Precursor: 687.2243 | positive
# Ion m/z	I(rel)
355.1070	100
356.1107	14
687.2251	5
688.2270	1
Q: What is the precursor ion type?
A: [2M+Na]+
Q: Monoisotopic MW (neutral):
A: 332.1172
Q: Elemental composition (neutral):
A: C17H17FN2O4
Q: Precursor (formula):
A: C34H34F2N4NaO8+
Q: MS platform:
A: Bruker timsTOF Pro 2
Q: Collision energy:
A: 20 eV
Q: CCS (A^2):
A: 270.2
